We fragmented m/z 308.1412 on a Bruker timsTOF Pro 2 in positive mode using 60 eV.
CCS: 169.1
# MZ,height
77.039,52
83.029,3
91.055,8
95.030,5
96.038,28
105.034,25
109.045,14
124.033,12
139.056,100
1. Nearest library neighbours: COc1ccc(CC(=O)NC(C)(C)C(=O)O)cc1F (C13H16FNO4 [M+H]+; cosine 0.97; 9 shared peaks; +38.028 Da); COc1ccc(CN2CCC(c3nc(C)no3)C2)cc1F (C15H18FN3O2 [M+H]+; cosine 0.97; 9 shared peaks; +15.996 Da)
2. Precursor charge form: [M+H]+
3. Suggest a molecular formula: C15H18FN3O3
4. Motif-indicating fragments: 109.045 = fluorobenzyl, 77.039 = phenyl
5. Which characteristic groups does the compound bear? alcohol; methoxy; tertiary amine; benzene ring; pyrrolidine; aryl fluoride
6. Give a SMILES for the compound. COc1ccc(CN2CC(O)CC2c2nc(C)no2)cc1F
